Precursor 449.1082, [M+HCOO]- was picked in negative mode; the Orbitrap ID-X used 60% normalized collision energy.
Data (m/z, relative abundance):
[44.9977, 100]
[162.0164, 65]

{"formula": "C19H15F3N4O3", "smiles": "O=C(Cn1cnc2ccccc2c1=O)N1CC(Oc2ccnc(C(F)(F)F)c2)C1"}
